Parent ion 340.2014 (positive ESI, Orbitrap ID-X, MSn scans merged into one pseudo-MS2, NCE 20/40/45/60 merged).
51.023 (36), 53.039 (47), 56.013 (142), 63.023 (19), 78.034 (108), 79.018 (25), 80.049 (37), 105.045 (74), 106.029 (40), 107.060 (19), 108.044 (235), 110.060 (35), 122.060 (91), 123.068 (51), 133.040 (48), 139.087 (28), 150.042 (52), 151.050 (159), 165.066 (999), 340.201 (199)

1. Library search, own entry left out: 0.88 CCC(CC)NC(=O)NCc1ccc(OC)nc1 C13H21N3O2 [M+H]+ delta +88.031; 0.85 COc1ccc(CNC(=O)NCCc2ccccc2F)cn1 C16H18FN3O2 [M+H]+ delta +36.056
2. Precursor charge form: [M+H]+
3. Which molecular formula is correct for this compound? C20H25N3O2
4. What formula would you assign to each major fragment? 165.066 C8H9N2O2+, 151.050 C7H7N2O2+, 108.044 C6H6NO+
5. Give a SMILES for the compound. COc1ccc(CNC(=O)NC2CCC(c3ccccc3)CC2)cn1
